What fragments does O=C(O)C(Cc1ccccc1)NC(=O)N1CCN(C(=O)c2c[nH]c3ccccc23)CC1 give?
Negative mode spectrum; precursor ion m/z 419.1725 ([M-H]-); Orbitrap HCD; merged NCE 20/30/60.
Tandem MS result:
41.9980 / 105
91.0545 / 68
116.0497 / 49
147.0444 / 287
190.0500 / 999
228.1131 / 166
276.1344 / 55
419.1689 / 30
419.1734 / 29
